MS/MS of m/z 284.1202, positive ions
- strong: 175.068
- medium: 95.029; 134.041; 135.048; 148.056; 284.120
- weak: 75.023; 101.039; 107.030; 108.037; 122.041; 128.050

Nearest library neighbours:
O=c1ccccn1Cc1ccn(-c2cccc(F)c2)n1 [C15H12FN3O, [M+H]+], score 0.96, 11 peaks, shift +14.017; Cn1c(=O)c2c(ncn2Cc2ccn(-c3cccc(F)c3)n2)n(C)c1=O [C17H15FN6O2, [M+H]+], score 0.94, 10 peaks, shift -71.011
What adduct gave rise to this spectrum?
[M+H]+
Q: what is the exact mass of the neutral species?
283.1121
Which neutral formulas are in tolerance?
C16H14FN3O (+2.9 ppm), C10H16F3N3O3 (-5.1 ppm), C11H14F5N3 (+7.5 ppm), C11H23ClNO3P (+8.9 ppm), C11H17N5O2S (+9.3 ppm); 21 CHNOPSFCl formulas within 10 ppm
Molecular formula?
C16H14FN3O
Which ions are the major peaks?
175.068 C10H8FN2+, 95.029 C6H4F+, 75.023 C6H3+
What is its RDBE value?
11
Tentative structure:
Cc1ccn(Cc2ccn(-c3cccc(F)c3)n2)c(=O)c1
Which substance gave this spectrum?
1-{[1-(3-fluorophenyl)-1H-pyrazol-3-yl]methyl}-4-methyl-1,2-dihydropyridin-2-one
Instrument:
Bruker timsTOF Pro 2
Which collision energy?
stepped 20/40/60 eV
Collision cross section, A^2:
163.1
